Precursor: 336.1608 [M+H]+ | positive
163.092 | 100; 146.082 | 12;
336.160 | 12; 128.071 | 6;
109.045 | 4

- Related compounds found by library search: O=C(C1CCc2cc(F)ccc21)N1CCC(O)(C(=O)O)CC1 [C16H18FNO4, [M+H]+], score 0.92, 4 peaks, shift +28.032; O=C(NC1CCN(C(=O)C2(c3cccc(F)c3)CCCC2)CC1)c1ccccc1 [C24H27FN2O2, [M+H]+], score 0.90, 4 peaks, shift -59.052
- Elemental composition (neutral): C18H22FNO4
- Proposed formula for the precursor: C18H23FNO4+
- Key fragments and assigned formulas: 163.092 C11H12F+, 146.082 C6H12NO3+, 128.071 C6H10NO2+
- Calc. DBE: 8
- Resolved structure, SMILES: C1CCCC1(C(=O)N1CCOC(CC(=O)O)C1)c1cccc(F)c1
- MS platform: Bruker timsTOF Pro 2
- Energy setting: 20 eV
- CCS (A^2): 170.4
